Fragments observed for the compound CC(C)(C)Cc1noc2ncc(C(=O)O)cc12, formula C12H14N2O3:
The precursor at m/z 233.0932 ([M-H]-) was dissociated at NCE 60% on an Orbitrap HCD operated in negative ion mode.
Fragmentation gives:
41.998[1.00]; 50.003[0.03]; 63.011[0.02]; 64.019[0.05]; 65.003[0.21]; 65.998[0.03]; 118.017[0.51]; 134.012[0.04]
